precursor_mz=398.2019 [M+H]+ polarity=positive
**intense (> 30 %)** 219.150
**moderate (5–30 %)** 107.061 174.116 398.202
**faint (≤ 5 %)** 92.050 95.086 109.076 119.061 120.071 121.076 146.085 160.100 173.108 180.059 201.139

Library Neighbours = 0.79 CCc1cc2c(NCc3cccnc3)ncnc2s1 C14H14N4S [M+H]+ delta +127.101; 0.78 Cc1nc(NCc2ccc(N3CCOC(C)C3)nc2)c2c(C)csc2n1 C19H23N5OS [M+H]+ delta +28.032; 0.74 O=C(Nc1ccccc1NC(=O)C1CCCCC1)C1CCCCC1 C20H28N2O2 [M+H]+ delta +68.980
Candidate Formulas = C16H30F2N3O4P (+1.1 ppm), C21H27N5OS (+2.5 ppm), C15H32ClN5O3S (+8.0 ppm); 70 CHNOPSFCl formulas within 10 ppm
Formula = C21H27N5OS
Groups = alcohol, pyridine, piperidine, thiophene, pyrimidine
Smiles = CCc1cc2c(NCc3ccc(N4CCCCC4CCO)nc3)ncnc2s1
Instrument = Bruker timsTOF Pro 2
Collision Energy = 20/40/60 eV combined
Ccs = 205.3
